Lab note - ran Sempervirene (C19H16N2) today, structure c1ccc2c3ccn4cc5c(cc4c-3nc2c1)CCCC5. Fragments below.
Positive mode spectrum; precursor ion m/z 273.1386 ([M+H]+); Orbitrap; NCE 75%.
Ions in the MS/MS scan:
s, > 30 %: 273.1391 [C19H17N2+], 271.1234, 257.1075 [C18H13N2+], 245.1076 [C17H13N2+]
m, 5–30 %: 272.1311 [C19H16N2+], 256.0998 [C18H12N2+], 246.1154 [C17H14N2+], 243.0918 [C17H11N2+], 232.0996 [C16H12N2+], 231.0919 [C16H11N2+], 230.0842 [C16H10N2+], 206.0841
